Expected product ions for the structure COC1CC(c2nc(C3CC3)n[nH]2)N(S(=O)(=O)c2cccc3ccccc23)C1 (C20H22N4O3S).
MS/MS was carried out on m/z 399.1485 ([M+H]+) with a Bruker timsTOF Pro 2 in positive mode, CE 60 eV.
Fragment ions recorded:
110.0723;0.04 [C5H8N3+]|115.0550;0.04|127.0551;1.00 [C10H7+]|131.0530;0.03|133.0645;0.03|136.0878;0.04 [C7H10N3+]|145.0666;0.04|147.0275;0.17 [C9H7S+]|155.0617;0.03|158.0727;0.10 [C9H8N3+]|160.0876;0.08 [C9H10N3+]|174.0140;0.03|175.0222;0.15 [C10H7OS+]|175.0991;0.09 [C9H11N4+]
